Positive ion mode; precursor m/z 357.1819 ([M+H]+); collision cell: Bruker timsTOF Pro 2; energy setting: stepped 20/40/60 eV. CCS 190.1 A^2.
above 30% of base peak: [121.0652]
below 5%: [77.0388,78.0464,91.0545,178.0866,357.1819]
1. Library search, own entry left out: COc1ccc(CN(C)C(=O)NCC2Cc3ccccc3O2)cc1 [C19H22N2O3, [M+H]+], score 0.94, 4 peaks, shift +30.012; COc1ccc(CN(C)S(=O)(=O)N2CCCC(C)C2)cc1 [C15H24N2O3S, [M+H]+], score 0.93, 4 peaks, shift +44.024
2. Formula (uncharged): C20H24N2O4
3. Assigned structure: COc1ccc(CN(C)CC(=O)Nc2ccc3c(c2)OCCCO3)cc1
4. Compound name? N-(3,4-dihydro-2H-1,5-benzodioxepin-7-yl)-2-{[(4-methoxyphenyl)methyl](methyl)amino}acetamide
